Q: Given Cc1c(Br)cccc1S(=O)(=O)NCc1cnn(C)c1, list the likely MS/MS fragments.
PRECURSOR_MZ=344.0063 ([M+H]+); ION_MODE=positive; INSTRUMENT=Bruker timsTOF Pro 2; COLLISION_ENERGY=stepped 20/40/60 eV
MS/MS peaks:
344.007,0.45(C12H15BrN3O2S+) 261.953,0.03(C8H9BrNO2S+) 232.926,0.07(C7H6BrO2S+) 168.965,0.23(C7H6Br+) 110.071,0.23(C5H8N3+) 96.056,0.11(C4H6N3+) 95.061,1.00(C5H7N2+) 90.046,0.12(C7H6+) 89.038,0.06(C7H5+) 83.060,0.50(C4H7N2+) 69.045,0.03(C3H5N2+) 68.050,0.03
